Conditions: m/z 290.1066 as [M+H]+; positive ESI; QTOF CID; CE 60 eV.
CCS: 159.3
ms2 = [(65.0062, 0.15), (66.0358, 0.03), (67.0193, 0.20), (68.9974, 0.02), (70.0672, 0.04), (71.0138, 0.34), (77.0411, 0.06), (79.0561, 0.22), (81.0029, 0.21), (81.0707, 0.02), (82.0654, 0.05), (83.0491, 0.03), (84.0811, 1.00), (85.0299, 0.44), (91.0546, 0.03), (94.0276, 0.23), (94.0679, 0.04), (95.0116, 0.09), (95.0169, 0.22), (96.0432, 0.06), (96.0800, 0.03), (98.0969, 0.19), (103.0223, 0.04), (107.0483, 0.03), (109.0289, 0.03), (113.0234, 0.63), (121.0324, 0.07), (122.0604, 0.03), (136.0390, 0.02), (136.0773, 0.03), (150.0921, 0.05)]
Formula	C12H19NO5S
Fragments	113.0234 C5H5O3+; 85.0299 C4H5O2+; 84.0811 C5H10N+
Smiles	CC(CS(C)(=O)=O)N(C(=O)C1CC1C(=O)O)C1CC1
